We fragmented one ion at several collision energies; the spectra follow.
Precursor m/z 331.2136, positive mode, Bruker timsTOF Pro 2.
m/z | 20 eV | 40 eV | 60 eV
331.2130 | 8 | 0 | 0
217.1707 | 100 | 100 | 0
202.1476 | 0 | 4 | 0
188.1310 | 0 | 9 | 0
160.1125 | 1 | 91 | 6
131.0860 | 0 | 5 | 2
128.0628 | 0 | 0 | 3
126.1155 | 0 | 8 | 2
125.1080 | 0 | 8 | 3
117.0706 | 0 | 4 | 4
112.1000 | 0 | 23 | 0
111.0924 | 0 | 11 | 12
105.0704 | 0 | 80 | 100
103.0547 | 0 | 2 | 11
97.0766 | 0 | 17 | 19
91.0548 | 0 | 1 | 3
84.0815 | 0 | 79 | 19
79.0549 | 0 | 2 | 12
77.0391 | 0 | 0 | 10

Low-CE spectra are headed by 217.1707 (C14H21N2+); high-CE spectra are headed by 105.0704 (C8H9+).
Adduct	[M+H]+
Formula	C18H26N4O2
Smiles	COCc1noc(C(C)N2CCN(CCc3ccccc3)CC2)n1
